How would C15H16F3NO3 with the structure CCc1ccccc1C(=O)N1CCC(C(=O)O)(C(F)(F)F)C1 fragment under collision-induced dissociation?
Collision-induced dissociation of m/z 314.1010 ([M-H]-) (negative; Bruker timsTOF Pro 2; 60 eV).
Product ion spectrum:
high (>30%): 158.061 [C10H8NO-]
mid (5-30%): 68.996 [CF3-] 109.027 [C4H4F3-] 115.056 [C9H7-] 166.066
low (<5%): 78.036 144.069 194.060
Collision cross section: 178.8
